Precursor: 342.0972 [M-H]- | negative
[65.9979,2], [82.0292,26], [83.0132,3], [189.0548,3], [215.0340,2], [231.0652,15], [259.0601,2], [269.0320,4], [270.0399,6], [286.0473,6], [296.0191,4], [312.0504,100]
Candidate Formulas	C12H22ClNO8 (+3.2 ppm), C18H17NO6 (-3.2 ppm), C10H19ClFN5O5 (-4.1 ppm); 37 CHNOPSFCl formulas within 5 ppm
Formula	C18H17NO6
Np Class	Polyketides; Aromatic polyketides
Smiles	CC(N)=C1C(=O)C=C2Oc3c(C(C)=O)c(O)c(C)c(O)c3C2(C)C1=O
Name	Usenamine A
Reported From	Dolichousnea longissima
Instrument	Orbitrap ID-X
Collision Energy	NCE 60
